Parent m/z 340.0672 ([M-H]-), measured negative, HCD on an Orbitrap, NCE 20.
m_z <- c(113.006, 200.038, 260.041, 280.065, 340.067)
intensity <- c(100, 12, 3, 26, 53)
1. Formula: C15H19NO4S2
2. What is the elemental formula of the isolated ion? C15H18NO4S2-
3. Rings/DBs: 7
4. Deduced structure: CCOc1ccc(S(=O)(=O)NCCSCc2ccco2)cc1
